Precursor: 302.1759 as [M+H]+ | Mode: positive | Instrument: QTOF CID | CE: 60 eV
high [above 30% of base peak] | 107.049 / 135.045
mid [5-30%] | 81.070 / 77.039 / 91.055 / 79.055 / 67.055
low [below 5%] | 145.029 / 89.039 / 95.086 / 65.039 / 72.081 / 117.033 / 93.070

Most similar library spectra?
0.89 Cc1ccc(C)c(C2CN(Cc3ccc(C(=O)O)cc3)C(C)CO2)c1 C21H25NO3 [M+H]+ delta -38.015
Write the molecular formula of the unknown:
C18H23NO3
Record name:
rac-4-{2-[(3aR,6aR)-3,3-dimethyl-octahydrocyclopenta[b]pyrrol-1-yl]-2-oxoethyl}benzoic acid
Please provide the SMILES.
CC1(C)CN(C(=O)Cc2ccc(C(=O)O)cc2)C2CCCC21
